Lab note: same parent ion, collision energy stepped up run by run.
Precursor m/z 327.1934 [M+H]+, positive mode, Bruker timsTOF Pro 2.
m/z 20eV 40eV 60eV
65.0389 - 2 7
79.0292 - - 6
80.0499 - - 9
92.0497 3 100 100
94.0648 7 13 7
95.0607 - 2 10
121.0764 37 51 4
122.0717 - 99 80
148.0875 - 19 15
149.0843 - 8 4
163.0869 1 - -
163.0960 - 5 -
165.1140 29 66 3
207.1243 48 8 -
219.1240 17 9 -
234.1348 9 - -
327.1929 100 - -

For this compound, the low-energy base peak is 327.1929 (C17H23N6O+) and the high-energy base peak is 92.0497 (C6H6N+).
- Candidate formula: C17H22N6O
- Annotated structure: O=C(CCNCc1cccnc1)N1CCN(c2ncccn2)CC1
